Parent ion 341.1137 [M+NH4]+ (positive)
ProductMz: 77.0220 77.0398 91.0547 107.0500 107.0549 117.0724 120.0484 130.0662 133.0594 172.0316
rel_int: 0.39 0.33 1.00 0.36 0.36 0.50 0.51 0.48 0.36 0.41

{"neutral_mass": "323.0803", "candidate_formulas": "C13H16F3NO3S (-1.3 ppm), C11H10FN7O4 (+6.3 ppm), C10H15ClF5N3O (-7.8 ppm), C16H12F3NO3 (+9.1 ppm); 73 CHNOPSFCl formulas within 10 ppm", "formula": "C13H16F3NO3S", "diagnostic_ions": "91.0547 = benzyl/tropylium", "rdbe": "5", "smiles": "CC1c2ccccc2OC1CNS(=O)(=O)CCC(F)(F)F", "name": "3,3,3-trifluoro-N-{[(2S,3R)-3-methyl-2,3-dihydro-1-benzofuran-2-yl]methyl}propane-1-sulfonamide", "instrument": "Bruker timsTOF Pro 2", "collision_energy": "60 eV", "ccs": "176.3"}
